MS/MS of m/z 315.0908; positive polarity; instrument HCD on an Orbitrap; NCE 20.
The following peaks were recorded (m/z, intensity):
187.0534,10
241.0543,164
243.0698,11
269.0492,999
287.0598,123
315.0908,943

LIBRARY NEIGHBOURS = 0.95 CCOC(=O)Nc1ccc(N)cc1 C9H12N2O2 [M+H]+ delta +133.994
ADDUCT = [M+H]+
NEUTRAL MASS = 314.0837
FORMULA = C15H14N4O2S
FRAGMENTS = 287.0598 C13H11N4O2S+, 269.0492 C13H9N4OS+, 241.0543 C12H9N4S+
NEUTRAL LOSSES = C2H4 (ethylene) to 287.0598; C2H6O (ethanol) to 269.0492
SMILES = CCOC(=O)CSc1ncnc2c1cnn2-c1ccccc1
